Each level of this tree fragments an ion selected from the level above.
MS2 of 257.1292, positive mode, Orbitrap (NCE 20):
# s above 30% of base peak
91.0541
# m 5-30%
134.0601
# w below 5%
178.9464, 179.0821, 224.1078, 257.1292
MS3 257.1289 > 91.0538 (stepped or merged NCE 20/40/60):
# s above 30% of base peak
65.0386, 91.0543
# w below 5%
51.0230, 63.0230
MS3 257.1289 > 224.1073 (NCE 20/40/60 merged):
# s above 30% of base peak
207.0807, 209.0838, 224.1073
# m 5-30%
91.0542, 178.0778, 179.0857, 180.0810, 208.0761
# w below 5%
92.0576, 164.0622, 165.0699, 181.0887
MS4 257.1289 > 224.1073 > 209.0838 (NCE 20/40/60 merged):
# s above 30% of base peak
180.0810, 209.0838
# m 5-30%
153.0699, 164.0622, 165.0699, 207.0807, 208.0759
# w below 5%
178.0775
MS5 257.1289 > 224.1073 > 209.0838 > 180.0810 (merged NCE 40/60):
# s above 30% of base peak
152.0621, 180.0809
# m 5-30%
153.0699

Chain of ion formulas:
C15H17N2O2+ -(C8H10N2O2)-> C7H7+
C15H17N2O2+ -(H3NO)-> C15H14NO+ -(CH3)-> C14H11NO+ -(CHO)-> C13H10N+
What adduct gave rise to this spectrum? [M+H]+
So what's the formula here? C15H16N2O2
State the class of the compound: Phenylmethylamines
Translate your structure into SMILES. Cc1ccc(C(=O)NO)cc1NCc1ccccc1
Identify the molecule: TH34
